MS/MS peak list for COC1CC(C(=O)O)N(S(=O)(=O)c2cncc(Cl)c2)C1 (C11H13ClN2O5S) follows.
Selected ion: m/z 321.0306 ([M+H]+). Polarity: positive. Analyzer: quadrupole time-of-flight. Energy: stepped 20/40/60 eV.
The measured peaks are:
**mid-size peaks [5-30%]** 78.034 [C5H4N+]
**big peaks [above 30% of base peak]** 321.031 [C11H14ClN2O5S+], 275.025 [C10H12ClN2O3S+], 243.000 [C9H8ClN2O2S+], 144.066 [C6H10NO3+], 114.011 [C5H5ClN+], 113.003, 111.995 [C5H3ClN+]
Ion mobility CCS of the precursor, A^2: 168.0
